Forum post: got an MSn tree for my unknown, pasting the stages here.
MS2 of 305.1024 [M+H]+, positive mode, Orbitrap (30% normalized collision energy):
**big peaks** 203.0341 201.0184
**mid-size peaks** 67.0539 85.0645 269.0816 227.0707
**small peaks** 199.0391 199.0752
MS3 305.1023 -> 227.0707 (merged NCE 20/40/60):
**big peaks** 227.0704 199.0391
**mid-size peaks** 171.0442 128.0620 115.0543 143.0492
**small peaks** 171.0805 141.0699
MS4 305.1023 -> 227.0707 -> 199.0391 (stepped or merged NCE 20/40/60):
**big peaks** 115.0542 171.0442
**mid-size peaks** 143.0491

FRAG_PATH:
C16H17O6+ -(C2H6O3)-> C14H11O3+ -(C2H4)-> C12H7O3+
What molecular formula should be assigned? C16H16O6. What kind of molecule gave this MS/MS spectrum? Coumarins and derivatives / Furanocoumarins. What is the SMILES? CC(C)(O)C(O)COc1c2occc2cc2ccc(=O)oc12. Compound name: Heraclenol. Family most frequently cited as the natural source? Rutaceae.
